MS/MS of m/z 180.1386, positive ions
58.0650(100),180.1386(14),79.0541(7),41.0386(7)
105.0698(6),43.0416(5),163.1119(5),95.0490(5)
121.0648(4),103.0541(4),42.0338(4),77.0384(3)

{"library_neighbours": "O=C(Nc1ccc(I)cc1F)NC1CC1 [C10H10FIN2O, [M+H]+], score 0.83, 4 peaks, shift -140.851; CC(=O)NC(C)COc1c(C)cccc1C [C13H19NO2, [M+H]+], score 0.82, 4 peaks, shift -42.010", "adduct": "[M+H]+", "formula": "C11H17NO", "precursor_ion": "C11H18NO+", "fragments": "105.0698 C8H9+; 79.0541 C6H7+; 58.0650 C3H8N+; 43.0416 C2H5N+; 41.0386 C3H5+", "class": "Benzenoids / Phenol ethers", "groups": "primary amine, benzene ring", "name": "Mexiletine", "smiles": "Cc1cccc(C)c1OCC(C)N", "instrument": "Orbitrap ID-X", "collision_energy": "stepped or merged NCE 15/20/60"}
